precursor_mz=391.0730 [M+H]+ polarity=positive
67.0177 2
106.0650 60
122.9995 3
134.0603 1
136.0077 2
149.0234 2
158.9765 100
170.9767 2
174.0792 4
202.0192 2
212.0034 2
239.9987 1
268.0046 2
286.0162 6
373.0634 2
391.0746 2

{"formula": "C18H16Cl2N4O2", "fragments": "158.9765 C7H5Cl2+; 106.0650 C7H8N+", "name": "SCD inhibitor 1", "smiles": "Cc1c(C(=O)Nc2ccc(CO)cc2)nnn1Cc1ccc(Cl)c(Cl)c1", "instrument": "Orbitrap ID-X", "collision_energy": "NCE 20/30/60 merged"}
